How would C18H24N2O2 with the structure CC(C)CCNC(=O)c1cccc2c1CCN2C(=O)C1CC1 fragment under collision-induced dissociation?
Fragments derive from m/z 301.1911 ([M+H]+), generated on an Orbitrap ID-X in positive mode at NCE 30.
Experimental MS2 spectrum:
| m/z | Rel. Int. % |
| :-: | :-: |
| 301.191 | 79 |
| 259.144 | 15 |
| 233.165 | 43 |
| 214.086 | 23 |
| 189.066 | 10 |
| 188.107 | 100 |
| 160.112 | 14 |
| 146.060 | 34 |
| 120.081 | 38 |
| 71.085 | 9 |
| 69.033 | 20 |
